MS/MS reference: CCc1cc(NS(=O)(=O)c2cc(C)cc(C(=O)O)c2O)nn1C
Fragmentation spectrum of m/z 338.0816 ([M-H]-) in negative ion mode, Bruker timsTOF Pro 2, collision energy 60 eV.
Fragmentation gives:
strong (>30%): 107.051 [C7H7O-] 122.037
medium (5-30%): 106.043 [C5H4N3-] 109.065 [C7H9O-]
weak (<5%): 105.035 [C7H5O-] 150.032
Collision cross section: 176.3
